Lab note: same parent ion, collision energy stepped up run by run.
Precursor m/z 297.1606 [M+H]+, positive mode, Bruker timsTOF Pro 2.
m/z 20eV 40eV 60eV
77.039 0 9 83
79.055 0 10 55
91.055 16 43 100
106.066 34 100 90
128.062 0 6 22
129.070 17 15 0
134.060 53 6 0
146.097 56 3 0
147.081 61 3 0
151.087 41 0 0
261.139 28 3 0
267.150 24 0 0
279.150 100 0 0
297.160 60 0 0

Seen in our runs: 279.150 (C18H19N2O+) tops the low-energy scan, 91.055 (C7H7+) tops the high-energy scan.
FORMULA: C18H20N2O2
SMILES: Cc1cnc(C(=O)NC2CCOC2c2ccccc2)cc1C
